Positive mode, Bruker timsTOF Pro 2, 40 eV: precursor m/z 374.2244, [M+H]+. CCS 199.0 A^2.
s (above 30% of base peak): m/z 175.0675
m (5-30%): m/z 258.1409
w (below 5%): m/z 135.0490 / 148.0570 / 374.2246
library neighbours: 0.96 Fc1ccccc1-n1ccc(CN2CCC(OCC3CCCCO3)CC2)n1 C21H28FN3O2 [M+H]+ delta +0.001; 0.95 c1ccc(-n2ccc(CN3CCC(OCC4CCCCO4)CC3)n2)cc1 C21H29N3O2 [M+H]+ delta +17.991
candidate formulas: C12H31N5O8 (-0.4 ppm), C21H28FN3O2 (+1.5 ppm), C18H29F2N3O3 (-1.5 ppm), C16H26F3N7 (-8.2 ppm); 45 CHNOPSFCl formulas within 10 ppm
formula: C21H28FN3O2
fragments: 258.1409 C15H17FN3+; 175.0675 C10H8FN2+
smiles: Fc1ccc(-n2ccc(CN3CCC(OCC4CCCCO4)CC3)n2)cc1
